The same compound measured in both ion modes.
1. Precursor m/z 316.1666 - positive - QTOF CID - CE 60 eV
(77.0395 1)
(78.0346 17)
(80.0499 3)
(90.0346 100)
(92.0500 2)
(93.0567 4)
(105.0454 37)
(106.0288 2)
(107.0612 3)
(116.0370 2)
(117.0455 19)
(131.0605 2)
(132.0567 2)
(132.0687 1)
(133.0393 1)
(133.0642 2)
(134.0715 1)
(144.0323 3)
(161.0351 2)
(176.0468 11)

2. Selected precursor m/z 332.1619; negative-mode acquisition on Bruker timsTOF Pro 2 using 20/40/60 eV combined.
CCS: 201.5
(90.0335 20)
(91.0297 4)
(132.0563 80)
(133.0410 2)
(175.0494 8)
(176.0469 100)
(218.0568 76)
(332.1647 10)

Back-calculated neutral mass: 333.1699 from 316.1666 as [M+H-H2O]+, 333.1692 from 332.1619 as [M-H]-.
Elemental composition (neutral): C17H23N3O4. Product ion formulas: from the [M+H-H2O]+ precursor, 176.0468 C8H6N3O2+, 117.0455 C7H5N2+, 90.0346 C6H4N+, 80.0499 C5H6N+. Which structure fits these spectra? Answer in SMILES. CCCC(O)(CCC)CC(=O)Nc1cccc(-c2noc(=O)[nH]2)c1. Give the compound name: 3-hydroxy-N-[3-(5-oxo-4,5-dihydro-1,2,4-oxadiazol-3-yl)phenyl]-3-propylhexanamide.
